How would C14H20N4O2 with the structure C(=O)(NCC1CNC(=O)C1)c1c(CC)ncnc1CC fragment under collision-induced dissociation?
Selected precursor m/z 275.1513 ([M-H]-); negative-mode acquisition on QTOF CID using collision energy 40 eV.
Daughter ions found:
82.031 (100) <C4H4NO-> / 107.062 (14) <C6H7N2-> / 133.078 (4) <C8H9N2-> / 135.093 (8) <C8H11N2-> / 139.051 (5) <C6H7N2O2->
Ion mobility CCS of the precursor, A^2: 166.9
